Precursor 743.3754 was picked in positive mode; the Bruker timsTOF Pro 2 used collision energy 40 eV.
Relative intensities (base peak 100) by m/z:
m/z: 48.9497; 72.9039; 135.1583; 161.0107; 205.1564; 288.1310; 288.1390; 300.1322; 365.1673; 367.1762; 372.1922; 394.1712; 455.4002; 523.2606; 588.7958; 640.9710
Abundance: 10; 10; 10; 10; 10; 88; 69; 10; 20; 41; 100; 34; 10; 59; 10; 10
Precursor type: [2M+H]+
Mass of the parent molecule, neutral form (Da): 371.1845
Assigned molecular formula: C20H25N3O4
PRECURSOR_FORMULA: C40H51N6O8+
Identify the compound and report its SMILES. Cc1noc(C)c1CC(=O)Nc1ccc2c(c1)N(C(=O)C(C)(C)C)CCO2
